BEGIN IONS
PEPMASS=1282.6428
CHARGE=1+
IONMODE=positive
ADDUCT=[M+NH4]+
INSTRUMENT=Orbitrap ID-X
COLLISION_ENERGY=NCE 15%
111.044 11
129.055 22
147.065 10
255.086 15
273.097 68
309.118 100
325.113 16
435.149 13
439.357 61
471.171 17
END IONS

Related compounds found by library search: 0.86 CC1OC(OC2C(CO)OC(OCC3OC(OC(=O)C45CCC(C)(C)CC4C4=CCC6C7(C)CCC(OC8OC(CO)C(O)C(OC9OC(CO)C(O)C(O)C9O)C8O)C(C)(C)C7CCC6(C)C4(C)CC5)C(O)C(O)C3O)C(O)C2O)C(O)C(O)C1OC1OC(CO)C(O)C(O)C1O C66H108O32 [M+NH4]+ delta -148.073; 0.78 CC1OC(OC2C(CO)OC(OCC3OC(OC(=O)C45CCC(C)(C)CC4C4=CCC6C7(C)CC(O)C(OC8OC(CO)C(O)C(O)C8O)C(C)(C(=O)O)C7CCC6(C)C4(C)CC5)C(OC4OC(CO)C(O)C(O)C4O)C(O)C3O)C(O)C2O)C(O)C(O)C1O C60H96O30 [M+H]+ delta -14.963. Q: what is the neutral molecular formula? C60H96O28. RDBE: 13. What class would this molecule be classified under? Prenol lipids / Terpene glycosides. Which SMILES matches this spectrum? CC1OC(OC2C(CO)OC(OCC3OC(OC(=O)C45CCC(C)(C)CC4C4=CCC6C7(C)CCC(OC8OC(C(=O)O)C(O)C(OC9OC(CO)C(O)C(O)C9O)C8O)C(C)(C)C7CCC6(C)C4(C)CC5)C(O)C(O)C3O)C(O)C2O)C(O)C(O)C1O.
